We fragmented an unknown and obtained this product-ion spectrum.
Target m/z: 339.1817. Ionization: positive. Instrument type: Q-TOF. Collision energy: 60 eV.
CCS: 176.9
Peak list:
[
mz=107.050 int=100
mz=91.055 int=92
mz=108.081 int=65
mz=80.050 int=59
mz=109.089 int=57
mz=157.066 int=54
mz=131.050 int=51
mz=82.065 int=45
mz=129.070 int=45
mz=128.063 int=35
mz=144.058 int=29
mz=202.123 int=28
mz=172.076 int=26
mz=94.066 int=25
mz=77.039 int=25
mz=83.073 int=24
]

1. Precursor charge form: [M+H]+
2. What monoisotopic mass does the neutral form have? 338.1743
3. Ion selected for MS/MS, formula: C19H23N4O2+
4. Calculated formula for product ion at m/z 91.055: C7H7+
5. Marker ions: 91.055 = benzyl/tropylium
6. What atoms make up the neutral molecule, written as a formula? C19H22N4O2
7. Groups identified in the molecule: urea; benzene ring; piperidine; pyrazole
8. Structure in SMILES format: O=C(NCCc1cn[nH]c1)N1CCCC2(C=Cc3ccccc3O2)C1
